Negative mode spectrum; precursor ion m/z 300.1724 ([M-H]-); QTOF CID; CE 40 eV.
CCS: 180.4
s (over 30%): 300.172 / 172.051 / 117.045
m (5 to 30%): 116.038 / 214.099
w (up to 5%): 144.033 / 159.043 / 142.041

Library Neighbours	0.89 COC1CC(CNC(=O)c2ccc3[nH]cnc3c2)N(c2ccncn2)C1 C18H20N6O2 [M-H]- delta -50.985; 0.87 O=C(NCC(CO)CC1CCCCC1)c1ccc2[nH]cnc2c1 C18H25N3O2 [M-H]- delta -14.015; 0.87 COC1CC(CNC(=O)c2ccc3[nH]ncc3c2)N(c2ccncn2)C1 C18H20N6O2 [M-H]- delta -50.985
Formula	C17H23N3O2
Rdbe	8
Name	N-[2-methyl-2-(oxan-4-yl)propyl]-1H-pyrrolo[3,2-b]pyridine-6-carboxamide
Smiles	C(=O)(NCC(C)(C)C1CCOCC1)c1cnc2cc[nH]c2c1
